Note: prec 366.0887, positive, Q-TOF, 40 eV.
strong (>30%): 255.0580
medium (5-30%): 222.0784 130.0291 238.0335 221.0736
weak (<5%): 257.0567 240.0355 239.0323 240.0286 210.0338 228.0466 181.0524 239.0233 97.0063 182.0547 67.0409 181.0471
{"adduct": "[M+Na]+", "formula": "C17H17N3O3S", "smiles": "CN(C)C(=O)OCCn1nc(-c2cccs2)c2ccccc2c1=O", "name": "2-[1-oxo-4-(thiophen-2-yl)-1,2-dihydrophthalazin-2-yl]ethyl N,N-dimethylcarbamate"}
